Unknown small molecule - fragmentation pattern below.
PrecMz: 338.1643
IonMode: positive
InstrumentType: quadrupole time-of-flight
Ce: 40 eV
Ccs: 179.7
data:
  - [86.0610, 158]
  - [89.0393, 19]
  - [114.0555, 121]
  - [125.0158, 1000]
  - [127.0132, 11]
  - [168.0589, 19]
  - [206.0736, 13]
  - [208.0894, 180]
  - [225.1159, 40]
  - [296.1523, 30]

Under [M+H]+, neutral M equals 338.1643 - 1.0073 = 337.1570 Da.
For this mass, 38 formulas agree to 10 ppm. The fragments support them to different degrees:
C15H23N5O2S -0.7 ppm, 100%
C12H21F2N5O4 +2.6 ppm, 100%
C17H24ClN3O2 +3.9 ppm, 100%
C16H24N3O3P +4.4 ppm, 100%
Equally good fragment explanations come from C17H24ClN3O2 and C15H23N5O2S. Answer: C17H24ClN3O2, with +3.9 ppm error and RDBE 7.
Major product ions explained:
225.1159 C12H18ClN2+, loss of C5H7NO2
208.0894 C12H15ClN+, loss of C5H10N2O2
125.0158 C7H6Cl+, loss of C10H19N3O2; chlorobenzyl
114.0555 C5H8NO2+, loss of C12H17ClN2
86.0610 C4H8NO+, loss of C13H17ClN2O
Q: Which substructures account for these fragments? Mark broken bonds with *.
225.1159 *NC1CCN(Cc2ccc(Cl)cc2)CC1
208.0894 *C1CCN(Cc2ccc(Cl)cc2)CC1
125.0158 *Cc1ccc(Cl)cc1
114.0555 *C(=O)CN(C)C(C)=O
Spectrum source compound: CC(=O)N(C)CC(=O)NC1CCN(Cc2ccc(Cl)cc2)CC1, C17H24ClN3O2.
